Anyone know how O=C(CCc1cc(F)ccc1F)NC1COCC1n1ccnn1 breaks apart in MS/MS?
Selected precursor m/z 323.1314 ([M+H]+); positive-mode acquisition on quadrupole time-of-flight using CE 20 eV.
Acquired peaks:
      M/Z       int
  86.0608        24
 127.0872        56
 141.0520        37
 155.0935       100
 169.0468         5
 186.0735         4
 295.1252        34
 323.1322        74
Ion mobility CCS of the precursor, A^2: 163.4
